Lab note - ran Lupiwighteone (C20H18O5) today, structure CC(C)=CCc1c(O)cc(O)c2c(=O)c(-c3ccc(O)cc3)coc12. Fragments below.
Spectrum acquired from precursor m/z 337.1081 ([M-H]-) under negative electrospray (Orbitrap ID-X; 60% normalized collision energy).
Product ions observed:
strong (>30%): 225.0562 [C14H9O3-] 226.0641 [C14H10O3-] 253.0513 [C15H9O4-] 281.0463 [C16H9O5-] 282.0542 [C16H10O5-]
medium (5-30%): 133.0296 [C8H5O2-] 189.0196 [C10H5O4-] 198.0689 [C13H10O2-] 237.0563 [C15H9O3-] 265.0514 [C16H9O4-] 337.1096 [C20H17O5-]
